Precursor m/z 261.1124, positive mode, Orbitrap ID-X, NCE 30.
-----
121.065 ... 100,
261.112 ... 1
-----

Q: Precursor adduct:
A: [M+H]+
Q: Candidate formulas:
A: C7H18ClFN4O3 (-0.1 ppm), C6H18FN4O4P (+0.6 ppm), C15H16O4 (+1.0 ppm), C10H19F3O2S (-2.5 ppm), C9H17N4O3P (+5.0 ppm); 11 CHNOPSFCl formulas within 5 ppm
Q: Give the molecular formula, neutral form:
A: C15H16O4
Q: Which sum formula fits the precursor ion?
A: C15H17O4+
Q: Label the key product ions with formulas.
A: 121.065 C8H9O+
Q: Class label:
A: Phenylpropanoids and polyketides / Kavalactones
Q: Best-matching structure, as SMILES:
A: COc1ccc(CCc2cc(OC)cc(=O)o2)cc1
Q: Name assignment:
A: 7,8-Dihydroyangonin
